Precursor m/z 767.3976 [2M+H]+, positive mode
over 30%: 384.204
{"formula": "C20H25N5O3", "fragments": "384.204 C20H26N5O3+", "instrument": "Bruker timsTOF Pro 2", "collision_energy": "40 eV", "ccs": "280.6"}
